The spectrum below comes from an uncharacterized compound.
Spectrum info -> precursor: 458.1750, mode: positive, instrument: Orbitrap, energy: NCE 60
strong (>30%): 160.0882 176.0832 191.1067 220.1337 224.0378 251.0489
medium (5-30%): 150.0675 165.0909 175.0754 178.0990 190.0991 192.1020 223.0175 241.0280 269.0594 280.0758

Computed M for [M+H]+: 458.1750 - 1.0073 = 457.1677
Mass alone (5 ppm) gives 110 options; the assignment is C23H27N3O5S, error +1.3 ppm, RDBE 12.
Sub-formulas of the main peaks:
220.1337 C13H18NO2+, loss of C10H10N2O3S
192.1020 C11H14NO2+, loss of C12H14N2O3S
191.1067 C12H15O2+, loss of C11H13N3O3S
190.0991 C12H14O2+, loss of C11H14N3O3S
176.0832 C11H12O2+, loss of C12H16N3O3S
165.0909 C10H13O2+, loss of C13H15N3O3S
160.0882 C11H12O+, loss of C12H16N3O4S
Which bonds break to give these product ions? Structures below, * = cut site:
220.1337 *CN1CCc2cc(OC)c(OC)cc2C1C
191.1067 *CCc1cc(OC)c(OC)cc1C(*)C
190.0991 *CCc1cc(OC)c(OC)cc1C(*)C
176.0832 *Cc1cc(OC)c(OC)cc1C(*)C
It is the C23H27N3O5S compound drawn as CCOC(=O)c1sc2nc(CN3CCc4cc(OC)c(OC)cc4C3C)[nH]c(=O)c2c1C.
